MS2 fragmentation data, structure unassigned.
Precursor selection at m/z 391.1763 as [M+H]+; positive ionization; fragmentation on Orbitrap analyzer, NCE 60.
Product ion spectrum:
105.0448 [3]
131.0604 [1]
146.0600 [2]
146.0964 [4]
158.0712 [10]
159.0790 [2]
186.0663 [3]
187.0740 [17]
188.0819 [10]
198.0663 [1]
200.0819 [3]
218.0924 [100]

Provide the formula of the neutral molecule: C22H22N4O3
Predicted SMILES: COCc1cc(=O)n(CC(=O)Nc2ccc3c(c2)CCC3)c(-c2ccncc2)n1
